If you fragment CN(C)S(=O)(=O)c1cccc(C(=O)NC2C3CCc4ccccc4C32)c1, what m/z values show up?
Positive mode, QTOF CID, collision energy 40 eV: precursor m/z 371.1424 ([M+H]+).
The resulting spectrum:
77.0393/0.03 <C6H5+>,
105.0337/0.29 <C7H5O+>,
108.0811/0.02,
115.0546/0.06 <C9H7+>,
120.0211/0.04,
120.0444/0.02 <C7H6NO+>,
121.0288/0.12,
127.0548/0.08 <C10H7+>,
128.0625/0.55 <C10H8+>,
136.0760/0.03,
141.0702/0.03 <C11H9+>,
143.0859/1.00 <C11H11+>,
168.9959/0.47 <C7H5O3S+>,
184.0433/0.04 <C8H10NO2S+>,
212.0381/0.62 <C9H10NO3S+>
